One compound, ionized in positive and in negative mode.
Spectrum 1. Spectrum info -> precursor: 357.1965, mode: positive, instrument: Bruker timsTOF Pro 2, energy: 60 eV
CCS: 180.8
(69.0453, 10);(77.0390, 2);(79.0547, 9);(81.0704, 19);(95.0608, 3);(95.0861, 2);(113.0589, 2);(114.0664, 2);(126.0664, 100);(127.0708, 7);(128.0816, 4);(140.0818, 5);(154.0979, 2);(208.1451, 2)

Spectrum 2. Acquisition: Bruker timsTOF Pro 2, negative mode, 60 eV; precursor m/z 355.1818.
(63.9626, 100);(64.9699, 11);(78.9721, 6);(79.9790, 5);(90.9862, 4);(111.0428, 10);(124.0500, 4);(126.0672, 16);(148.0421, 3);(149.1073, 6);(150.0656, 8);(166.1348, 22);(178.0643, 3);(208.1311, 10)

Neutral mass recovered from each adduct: 356.1892 from 357.1965 as [M+H]+; 356.1891 from 355.1818 as [M-H]-.
FORMULA	C16H28N4O3S
FRAGMENTS	from the [M+H]+ precursor, 140.0818 C6H10N3O+, 128.0816 C5H10N3O+, 126.0664 C5H8N3O+, 81.0704 C6H9+, 79.0547 C6H7+
SMILES	C1(CS(=O)(=O)NC2CCCCC2Cc2nn(C)c(=O)n2C)CCC1
